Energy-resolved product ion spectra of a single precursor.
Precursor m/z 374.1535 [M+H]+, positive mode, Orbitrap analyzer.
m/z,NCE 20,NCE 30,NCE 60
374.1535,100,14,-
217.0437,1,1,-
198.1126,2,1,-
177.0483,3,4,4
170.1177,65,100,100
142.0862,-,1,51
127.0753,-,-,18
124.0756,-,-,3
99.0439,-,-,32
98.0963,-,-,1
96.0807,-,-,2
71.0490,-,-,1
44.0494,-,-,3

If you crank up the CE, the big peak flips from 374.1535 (C19H24N3O3S+) to 170.1177 (C9H16NO2+).
{"formula": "C19H23N3O3S", "smiles": "CCOC(=O)C1CCCN(CC(=O)Nc2nc(-c3ccccc3)cs2)C1", "name": "ethyl 1-{2-oxo-2-[(4-phenyl-1,3-thiazol-2-yl)amino]ethyl}piperidine-3-carboxylate"}
